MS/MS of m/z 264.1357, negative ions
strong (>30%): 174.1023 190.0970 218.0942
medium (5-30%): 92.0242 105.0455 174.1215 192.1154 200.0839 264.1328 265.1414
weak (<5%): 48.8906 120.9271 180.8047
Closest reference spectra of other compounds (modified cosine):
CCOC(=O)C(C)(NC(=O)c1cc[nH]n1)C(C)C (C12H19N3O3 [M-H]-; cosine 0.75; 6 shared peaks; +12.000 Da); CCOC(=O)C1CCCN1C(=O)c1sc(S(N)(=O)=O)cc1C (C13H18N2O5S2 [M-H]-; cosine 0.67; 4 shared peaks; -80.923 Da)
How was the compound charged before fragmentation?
[M-H]-
Which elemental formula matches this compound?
C13H19N3O3
Fragment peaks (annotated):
218.0942 C11H12N3O2-, 200.0839 C11H10N3O-, 192.1154 C10H14N3O-, 190.0970 C10H12N3O-, 174.1023 C10H12N3-, 92.0242 C4H2N3-
What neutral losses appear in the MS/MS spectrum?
C2H6O (ethanol) to 218.0942
Total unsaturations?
6
Proposed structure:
C(C)OC(=O)C1(NC(=O)c2cc[nH]n2)CCCCC1
Molecule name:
ethyl 1-(1H-pyrazole-3-amido)cyclohexane-1-carboxylate
MS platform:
Bruker timsTOF Pro 2
CE:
20/40/60 eV combined
CCS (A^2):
172.1
